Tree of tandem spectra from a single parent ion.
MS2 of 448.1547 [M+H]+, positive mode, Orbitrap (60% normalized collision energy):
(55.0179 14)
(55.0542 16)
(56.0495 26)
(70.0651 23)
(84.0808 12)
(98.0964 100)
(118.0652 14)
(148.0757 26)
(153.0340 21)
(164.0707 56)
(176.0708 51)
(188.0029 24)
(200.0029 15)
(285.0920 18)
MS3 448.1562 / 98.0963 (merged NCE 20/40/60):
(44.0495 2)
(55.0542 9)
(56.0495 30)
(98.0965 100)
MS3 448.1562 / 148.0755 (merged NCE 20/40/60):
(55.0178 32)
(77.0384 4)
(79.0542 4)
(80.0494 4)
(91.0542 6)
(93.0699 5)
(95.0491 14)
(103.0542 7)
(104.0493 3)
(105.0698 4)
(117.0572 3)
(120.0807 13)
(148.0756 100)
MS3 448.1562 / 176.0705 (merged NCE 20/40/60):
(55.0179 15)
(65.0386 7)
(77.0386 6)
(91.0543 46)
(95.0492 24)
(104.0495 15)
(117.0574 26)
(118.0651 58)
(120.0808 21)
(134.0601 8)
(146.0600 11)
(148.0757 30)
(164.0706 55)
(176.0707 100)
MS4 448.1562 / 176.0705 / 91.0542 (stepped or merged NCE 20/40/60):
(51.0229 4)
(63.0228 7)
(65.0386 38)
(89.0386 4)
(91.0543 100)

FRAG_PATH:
C23H28Cl2N3O2+, minus C17H16Cl2N2O2 gives C6H12N+
C23H28Cl2N3O2+, minus C14H18Cl2N2O gives C9H10NO+
C23H28Cl2N3O2+, minus C13H18Cl2N2 gives C10H10NO2+, minus C3H3NO2 gives C7H7+
Question: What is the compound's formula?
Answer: C23H27Cl2N3O2
Question: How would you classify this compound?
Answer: Diazinanes / Piperazines
Question: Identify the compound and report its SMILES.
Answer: O=C1CCc2ccc(OCCCCN3CCN(c4cccc(Cl)c4Cl)CC3)cc2N1
Question: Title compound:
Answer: Aripiprazole
